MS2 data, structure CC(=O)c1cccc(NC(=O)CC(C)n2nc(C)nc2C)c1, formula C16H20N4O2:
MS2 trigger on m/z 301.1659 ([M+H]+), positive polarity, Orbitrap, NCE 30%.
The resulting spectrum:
69.033|6;
98.071|100;
162.055|41;
162.091|8;
166.097|15;
204.102|19;
301.165|11
